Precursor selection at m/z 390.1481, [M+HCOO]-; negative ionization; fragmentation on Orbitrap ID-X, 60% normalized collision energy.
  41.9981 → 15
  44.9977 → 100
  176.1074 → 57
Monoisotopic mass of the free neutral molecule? 345.1496
From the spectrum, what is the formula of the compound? C20H24ClNO2
Any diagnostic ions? 41.9981 = cyanate
Assigned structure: CC(C)(C)c1ccc(C(=O)NCCC(O)c2cccc(Cl)c2)cc1
